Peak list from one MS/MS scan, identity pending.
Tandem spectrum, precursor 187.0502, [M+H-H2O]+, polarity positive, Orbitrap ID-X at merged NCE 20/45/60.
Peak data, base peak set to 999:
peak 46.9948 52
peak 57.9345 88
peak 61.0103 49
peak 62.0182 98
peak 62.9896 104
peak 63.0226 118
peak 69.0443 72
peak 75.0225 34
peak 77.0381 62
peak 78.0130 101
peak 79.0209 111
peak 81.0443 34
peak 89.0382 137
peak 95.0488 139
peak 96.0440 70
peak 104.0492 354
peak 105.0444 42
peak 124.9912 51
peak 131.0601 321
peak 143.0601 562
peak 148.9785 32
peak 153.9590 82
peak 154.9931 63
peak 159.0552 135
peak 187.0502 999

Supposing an [M+H-H2O]+ ion, M works out to 187.0502 + 17.0033 = 204.0535 Da.
With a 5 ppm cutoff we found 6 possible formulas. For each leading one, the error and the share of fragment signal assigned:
C10H8N2O3 0.0 ppm, 71%
C5H9ClN6O +4.2 ppm, 8%
C5H11F3N2OS -4.6 ppm, 9%
m/z 143.0601 cannot arise from C5H11F3N2OS, but from C10H8N2O3 it is readily C9H7N2+.
C10H8N2O3 explains the most fragment signal, so it is taken as the formula (0.0 ppm, 8 rings plus double bonds).
Fragment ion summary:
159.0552 C9H7N2O+, loss of carbon monoxide (CO)
143.0601 C9H7N2+, loss of carbon dioxide (CO2)
131.0601 C8H7N2+, loss of C2O2
95.0488 C6H7O+, loss of C4N2O
77.0381 C6H5+, loss of C4H2N2O2; phenyl
69.0443 C3H5N2+, loss of C7H2O2
63.0226 C5H3+, loss of C5H4N2O2
Putative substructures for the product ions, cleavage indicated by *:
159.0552 *c1cc(-n2ccnc2)ccc1O
143.0601 *c1ccc(-n2ccnc2)cc1*
95.0488 *c1ccc(O)c(*)c1
69.0443 *n1ccnc1
Note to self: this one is O=C(O)c1cc(-n2ccnc2)ccc1O, C10H8N2O3.
